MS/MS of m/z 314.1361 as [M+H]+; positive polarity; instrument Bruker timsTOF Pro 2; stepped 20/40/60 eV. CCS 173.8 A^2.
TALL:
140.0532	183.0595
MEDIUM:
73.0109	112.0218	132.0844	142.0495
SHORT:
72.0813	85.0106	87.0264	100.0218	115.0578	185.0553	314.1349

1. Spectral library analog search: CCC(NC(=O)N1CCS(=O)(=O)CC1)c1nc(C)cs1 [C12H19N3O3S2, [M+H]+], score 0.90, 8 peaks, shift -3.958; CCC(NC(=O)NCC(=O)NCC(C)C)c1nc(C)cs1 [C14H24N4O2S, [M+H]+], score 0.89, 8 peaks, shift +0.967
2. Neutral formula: C14H23N3OS2
3. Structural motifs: urea, thioether, thiazole
4. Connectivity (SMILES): CCC(NC(=O)N1CCSC(C)(C)C1)c1ncc(C)s1
